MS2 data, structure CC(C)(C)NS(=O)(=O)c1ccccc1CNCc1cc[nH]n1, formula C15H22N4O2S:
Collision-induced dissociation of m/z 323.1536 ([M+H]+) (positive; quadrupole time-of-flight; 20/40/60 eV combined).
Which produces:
BIG PEAKS [over 30%]	267.0918 [C11H15N4O2S+], 81.0453 [C4H5N2+], 323.1544 [C15H23N4O2S+], 250.0653 [C11H12N3O2S+], 170.0278 [C7H8NO2S+], 134.0066 [C7H4NS+]
MID-SIZE PEAKS [5 to 30%]	187.0546, 109.0114 [C6H5S+], 152.0177 [C7H6NOS+], 125.0065 [C6H5OS+], 153.0013 [C7H5O2S+]
SMALL PEAKS [up to 5%]	90.0343, 97.0112 [C5H5S+], 171.0928 [C11H11N2+]
Collision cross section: 176.3
